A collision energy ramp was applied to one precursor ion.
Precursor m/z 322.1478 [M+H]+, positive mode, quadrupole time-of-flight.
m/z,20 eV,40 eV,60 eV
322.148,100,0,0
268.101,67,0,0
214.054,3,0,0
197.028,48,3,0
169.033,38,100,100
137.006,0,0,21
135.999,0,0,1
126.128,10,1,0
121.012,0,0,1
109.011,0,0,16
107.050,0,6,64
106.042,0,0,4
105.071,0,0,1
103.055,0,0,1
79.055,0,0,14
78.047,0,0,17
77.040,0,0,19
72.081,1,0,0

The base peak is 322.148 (C17H24NO3S+) when the collision energy is low and 169.033 (C8H9O2S+) when it is high.
{"fragments": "268.101 C13H18NO3S+; 197.028 C9H9O3S+; 169.033 C8H9O2S+; 137.006 C7H5OS+; 109.011 C6H5S+; 107.050 C7H7O+; 79.055 C6H7+; 78.047 C6H6+", "formula": "C17H23NO3S", "name": "N-cyclobutyl-N-(cyclopropylmethyl)-2-(2-methanesulfonylphenyl)acetamide", "smiles": "CS(=O)(=O)c1ccccc1CC(=O)N(CC1CC1)C1CCC1"}
